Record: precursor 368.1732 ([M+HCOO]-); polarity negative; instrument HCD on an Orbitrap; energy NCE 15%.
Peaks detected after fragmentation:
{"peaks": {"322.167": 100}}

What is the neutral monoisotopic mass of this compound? 323.1746
Formulas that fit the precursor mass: C10H23ClFN9 (+0.3 ppm), C18H21N5O (+1.2 ppm), C15H22FN5O2 (-2.3 ppm), C17H26ClN3O (-4.5 ppm); 10 CHNOPSFCl formulas within 5 ppm
Give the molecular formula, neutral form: C18H21N5O
Exam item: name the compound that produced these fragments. N-(CYCLOHEXYLMETHYL)-4-(5-METHYL-1,3,4-OXADIAZOL-2-YL)PHTHALAZIN-1-AMINE
Assigned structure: C(Nc1nnc(-c2nnc(C)o2)c2ccccc12)C1CCCCC1
